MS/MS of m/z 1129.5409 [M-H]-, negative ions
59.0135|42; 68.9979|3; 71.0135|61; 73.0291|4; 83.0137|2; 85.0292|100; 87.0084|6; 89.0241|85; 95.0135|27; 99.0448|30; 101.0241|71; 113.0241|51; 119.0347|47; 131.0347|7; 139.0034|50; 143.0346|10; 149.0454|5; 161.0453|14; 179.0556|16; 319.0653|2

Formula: C55H86O24
Fragments: 101.0241 C4H5O3-, 89.0241 C3H5O3-, 85.0292 C4H5O2-
Groups: carboxylic acid; ester; alcohol; glycoside
Smiles: CC=C(C)C(=O)OC1C(O)C2(COC(C)=O)C(O)CC3(C)C(=CCC4C5(C)CCC(OC6OC(C(=O)O)C(OC7OC(CO)C(O)C(O)C7O)C(O)C6OC6OC(CO)C(O)C(O)C6O)C(C)(CO)C5CCC43C)C2CC1(C)C
Main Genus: Aesculus
Instrument: Orbitrap ID-X
Collision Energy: NCE 20/30/60 merged
